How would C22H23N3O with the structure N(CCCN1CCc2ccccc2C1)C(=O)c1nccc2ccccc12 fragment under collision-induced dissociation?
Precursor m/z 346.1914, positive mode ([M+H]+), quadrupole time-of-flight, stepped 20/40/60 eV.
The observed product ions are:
big peaks (above 30% of base peak): 128.050 [C9H6N+],185.072 [C11H9N2O+],213.103 [C13H13N2O+],346.192 [C22H24N3O+]
mid-size peaks (5-30%): 155.061 [C10H7N2+],156.045 [C10H6NO+]
small peaks (below 5%): 130.063,146.097 [C10H12N+]
Ion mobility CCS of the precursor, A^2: 181.4
